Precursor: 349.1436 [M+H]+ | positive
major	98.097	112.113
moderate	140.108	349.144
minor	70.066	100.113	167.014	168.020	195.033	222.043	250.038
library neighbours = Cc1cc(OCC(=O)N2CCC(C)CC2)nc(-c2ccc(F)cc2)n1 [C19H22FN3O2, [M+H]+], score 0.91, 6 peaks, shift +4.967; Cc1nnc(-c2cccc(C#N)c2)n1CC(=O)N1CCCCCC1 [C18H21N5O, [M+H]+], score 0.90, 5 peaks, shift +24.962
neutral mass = 348.1353
formula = C17H21ClN4O2
precursor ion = C17H22ClN4O2+
fragments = 250.038 C11H9ClN3O2+, 222.043 C10H9ClN3O+, 140.108 C8H14NO+, 112.113 C7H14N+, 98.097 C6H12N+
smiles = COc1ccc(-c2cn(CC(=O)N3CCC(C)CC3)nn2)c(Cl)c1
instrument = Bruker timsTOF Pro 2
collision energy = 40 eV
ccs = 187.8
